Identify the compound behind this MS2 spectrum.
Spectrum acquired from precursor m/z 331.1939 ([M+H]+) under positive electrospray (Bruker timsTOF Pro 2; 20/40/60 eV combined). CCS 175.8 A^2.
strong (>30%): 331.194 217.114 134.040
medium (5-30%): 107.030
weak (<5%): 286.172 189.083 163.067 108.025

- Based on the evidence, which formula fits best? C18H23FN4O
- What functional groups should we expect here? amide, tertiary amine, nitrile, benzene ring, piperidine, pyrrolidine, aryl fluoride
- Connectivity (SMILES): c1(CN2CCC(N3CCCC3C(N)=O)CC2)ccc(C#N)cc1F
